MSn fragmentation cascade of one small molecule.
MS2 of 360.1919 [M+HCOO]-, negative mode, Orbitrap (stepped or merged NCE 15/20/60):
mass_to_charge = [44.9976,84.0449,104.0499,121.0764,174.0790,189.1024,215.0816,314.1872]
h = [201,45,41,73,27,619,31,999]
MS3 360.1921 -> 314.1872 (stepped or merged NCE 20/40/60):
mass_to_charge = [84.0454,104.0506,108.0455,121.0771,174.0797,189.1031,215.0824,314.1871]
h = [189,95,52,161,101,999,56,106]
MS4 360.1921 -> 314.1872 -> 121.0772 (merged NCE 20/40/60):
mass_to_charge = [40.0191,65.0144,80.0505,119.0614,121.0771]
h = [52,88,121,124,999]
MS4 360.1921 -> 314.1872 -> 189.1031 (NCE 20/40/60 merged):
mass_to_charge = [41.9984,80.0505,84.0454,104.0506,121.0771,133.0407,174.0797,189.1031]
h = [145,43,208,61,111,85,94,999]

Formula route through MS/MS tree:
C19H26N3O4- -(CH2O2)-> C18H24N3O2- -(C11H15NO2)-> C7H9N2-
C19H26N3O4- -(CH2O2)-> C18H24N3O2- -(C7H11NO)-> C11H13N2O-
1. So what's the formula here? C18H25N3O2
2. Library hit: N-(5-{[(cyclohexylamino)carbonyl]amino}-2-methylphenyl)cyclopropanecarboxamide
3. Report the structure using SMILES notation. Cc1ccc(NC(=O)NC2CCCCC2)cc1NC(=O)C1CC1
